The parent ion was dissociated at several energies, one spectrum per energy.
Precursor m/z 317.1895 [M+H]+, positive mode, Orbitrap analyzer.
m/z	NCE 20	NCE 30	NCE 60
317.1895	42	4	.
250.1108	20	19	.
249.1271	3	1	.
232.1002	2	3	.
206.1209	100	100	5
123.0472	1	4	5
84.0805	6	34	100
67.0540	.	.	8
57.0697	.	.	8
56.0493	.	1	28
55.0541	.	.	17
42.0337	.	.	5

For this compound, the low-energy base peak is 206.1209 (C9H20NO2S+) and the high-energy base peak is 84.0805 (C5H10N+).
{"formula": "C15H28N2O3S", "smiles": "CC(C)CS(=O)(=O)C1CCN(C(=O)NC2CCCC2)CC1"}
